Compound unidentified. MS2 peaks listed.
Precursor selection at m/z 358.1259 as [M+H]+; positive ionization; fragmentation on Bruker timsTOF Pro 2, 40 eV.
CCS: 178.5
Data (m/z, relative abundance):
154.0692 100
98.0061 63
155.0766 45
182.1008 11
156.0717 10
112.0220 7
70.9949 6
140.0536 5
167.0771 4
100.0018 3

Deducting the [M+H]+ adduct from the precursor gives 358.1259 - 1.0073 = 357.1186 Da.
Mass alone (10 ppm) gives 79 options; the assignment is C15H23N3O3S2, error +1.5 ppm, RDBE 6.
Peak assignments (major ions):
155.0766 C8H13NS+, loss of C7H11N2O3S
154.0692 C8H12NS+, loss of C7H12N2O3S
140.0536 C7H10NS+, loss of C8H14N2O3S
98.0061 C4H4NS+, loss of C11H20N2O3S
Substructures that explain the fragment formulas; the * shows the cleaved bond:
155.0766 *Cc1csc(C(C)(C)C)n1
154.0692 *Cc1csc(C(C)(C)C)n1
140.0536 *c1csc(C(C)(C)C)n1
98.0061 *Cc1csc(*)n1
The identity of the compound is CC(C)c1noc(C(C)S(=O)(=O)Cc2csc(C(C)(C)C)n2)n1, formula C15H23N3O3S2.
